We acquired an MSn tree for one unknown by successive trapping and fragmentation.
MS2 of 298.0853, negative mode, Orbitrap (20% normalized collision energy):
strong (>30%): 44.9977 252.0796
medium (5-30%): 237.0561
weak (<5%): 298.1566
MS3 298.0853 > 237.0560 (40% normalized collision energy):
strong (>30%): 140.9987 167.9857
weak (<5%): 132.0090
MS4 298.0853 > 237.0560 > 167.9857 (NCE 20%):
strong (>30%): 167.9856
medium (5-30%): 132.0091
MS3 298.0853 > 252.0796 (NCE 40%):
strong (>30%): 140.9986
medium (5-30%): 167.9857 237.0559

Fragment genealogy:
C14H17ClNO4- -(C2H5O2)-> C12H12ClNO2- -(C5H9)-> C7H3ClNO2-
C14H17ClNO4- -(CH2O2)-> C13H15ClNO2-
Precursor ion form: [M+HCOO]-
Which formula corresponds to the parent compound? C13H16ClNO2
Best-matching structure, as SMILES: COc1ccc(NC(=O)C2CC2(C)C)cc1Cl
